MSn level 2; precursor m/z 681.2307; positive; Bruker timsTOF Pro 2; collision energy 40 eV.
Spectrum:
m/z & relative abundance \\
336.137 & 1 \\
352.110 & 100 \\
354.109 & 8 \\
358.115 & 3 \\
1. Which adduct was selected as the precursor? [2M+Na]+
2. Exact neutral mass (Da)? 329.1198
3. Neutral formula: C17H19N3O2S
